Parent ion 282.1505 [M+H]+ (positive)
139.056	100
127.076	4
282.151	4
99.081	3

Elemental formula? C15H20FNO3. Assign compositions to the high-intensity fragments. 139.056 C8H8FO+, 127.076 C7H11O2+. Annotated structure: O=C(NCc1ccc(OC)c(F)c1)C1CCCOC1C. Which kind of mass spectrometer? Bruker timsTOF Pro 2. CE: 20 eV. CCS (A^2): 168.1.
